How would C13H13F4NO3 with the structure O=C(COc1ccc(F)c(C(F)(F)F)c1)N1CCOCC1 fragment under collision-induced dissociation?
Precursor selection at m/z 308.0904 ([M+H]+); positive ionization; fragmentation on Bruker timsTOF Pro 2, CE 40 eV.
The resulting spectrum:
193.0279 93
191.0224 24
173.0217 12
165.0327 50
163.0168 96
145.0262 100
128.0716 13
114.0554 25
100.0759 84
99.0679 12
88.0762 23
87.0680 22
86.0606 38
85.0530 6
72.0447 54
70.0660 9
